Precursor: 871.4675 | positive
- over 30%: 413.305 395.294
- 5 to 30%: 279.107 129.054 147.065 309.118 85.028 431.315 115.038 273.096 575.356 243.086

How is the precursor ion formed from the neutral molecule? [M+H]+
What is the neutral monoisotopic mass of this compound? 870.4613
Best-fit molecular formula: C44H70O17
Annotate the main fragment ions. 413.305 C27H41O3+; 395.294 C27H39O2+; 129.054 C6H9O3+
Compound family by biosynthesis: Terpenoids; Steroids; Spirostane steroids
Record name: PolyphyllinH
Annotation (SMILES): OC12C(CC3C4CC=C5CC(OC6OC(CO)C(OC7OC(CO)C(O)C7O)C(O)C6OC6OC(C)C(O)C(O)C6O)CCC5(C)C4CCC31C)OC1(CCC(C)CO1)C2C
In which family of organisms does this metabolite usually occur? Melanthiaceae
Instrument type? Orbitrap ID-X
Collision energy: NCE 15
